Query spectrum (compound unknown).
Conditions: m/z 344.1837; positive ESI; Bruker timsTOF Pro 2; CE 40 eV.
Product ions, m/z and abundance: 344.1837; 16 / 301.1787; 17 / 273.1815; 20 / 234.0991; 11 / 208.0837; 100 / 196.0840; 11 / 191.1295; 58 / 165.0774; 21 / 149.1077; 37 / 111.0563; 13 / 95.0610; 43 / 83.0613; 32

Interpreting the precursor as [M+H]+ gives M = 344.1837 - 1.0073, i.e. 343.1764 Da.
Accurate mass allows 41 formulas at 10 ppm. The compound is C16H21N7O2 (+2.2 ppm, 10 rings plus double bonds).
Assigned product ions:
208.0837 C8H10N5O2+, loss of C8H12N2
196.0840 C7H10N5O2+, loss of C9H12N2
149.1077 C9H13N2+, loss of C7H9N5O2
95.0610 C5H7N2+, loss of C11H15N5O2
83.0613 C4H7N2+, loss of C12H15N5O2
The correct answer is 3,7-dimethyl-8-[3-(1-methyl-1H-pyrazol-4-yl)piperidin-1-yl]-2,3,6,7-tetrahydro-1H-purine-2,6-dione, C16H21N7O2, SMILES c1(=O)[nH]c(=O)n(C)c2nc(N3CCCC(c4cnn(C)c4)C3)n(C)c12.
